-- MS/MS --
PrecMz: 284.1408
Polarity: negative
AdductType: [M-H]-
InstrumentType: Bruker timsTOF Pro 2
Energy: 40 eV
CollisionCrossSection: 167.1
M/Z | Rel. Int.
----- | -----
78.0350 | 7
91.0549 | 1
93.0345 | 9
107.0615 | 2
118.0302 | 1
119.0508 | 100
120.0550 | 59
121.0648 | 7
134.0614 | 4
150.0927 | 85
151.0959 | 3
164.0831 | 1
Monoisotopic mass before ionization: 285.1477. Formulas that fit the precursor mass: C7H21FN7O2P (+0.8 ppm), C16H19N3O2 (+1.2 ppm), C13H23ClF3N (+3.4 ppm), C8H23N5O4S (+3.5 ppm), C8H24ClN7S (-7.6 ppm); 22 CHNOPSFCl formulas within 10 ppm. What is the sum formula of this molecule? C16H19N3O2. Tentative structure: CC(c1cccc(O)c1)N(C)C(=O)NCc1cccnc1. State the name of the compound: 1-[1-(3-hydroxyphenyl)ethyl]-1-methyl-3-[(pyridin-3-yl)methyl]urea.
